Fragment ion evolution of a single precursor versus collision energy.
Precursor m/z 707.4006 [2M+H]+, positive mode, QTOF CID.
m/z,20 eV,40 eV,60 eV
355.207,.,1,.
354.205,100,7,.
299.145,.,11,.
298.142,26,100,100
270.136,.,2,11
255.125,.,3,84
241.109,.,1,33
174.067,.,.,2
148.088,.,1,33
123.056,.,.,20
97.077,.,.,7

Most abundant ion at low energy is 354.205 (C18H24N7O+); at high energy it is 298.142 (C14H16N7O+).
Fragments: 354.205 C18H24N7O+, 298.142 C14H16N7O+, 148.088 C8H10N3+, 123.056 C6H7N2O+
Formula: C18H23N7O
Smiles: c1cc(NC(=O)c2cnn(C(C)(C)C)c2CC)cc(-c2nnnn2C)c1
